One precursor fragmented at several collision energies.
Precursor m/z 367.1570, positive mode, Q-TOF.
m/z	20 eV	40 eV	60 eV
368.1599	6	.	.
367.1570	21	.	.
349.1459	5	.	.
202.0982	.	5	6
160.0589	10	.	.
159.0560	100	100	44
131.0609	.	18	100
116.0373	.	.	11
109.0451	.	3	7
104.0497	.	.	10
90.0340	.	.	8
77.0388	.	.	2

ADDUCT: [M+H]+
FRAGMENTS: 131.0609 C8H7N2+, 116.0373 C7H4N2+
FORMULA: C20H19FN4O2
SMILES: Cn1cnc2cc(C(=O)NC3CCN(Cc4ccc(F)cc4)C3=O)ccc21
NAME: N-{1-[(4-fluorophenyl)methyl]-2-oxopyrrolidin-3-yl}-1-methyl-1H-1,3-benzodiazole-5-carboxamide
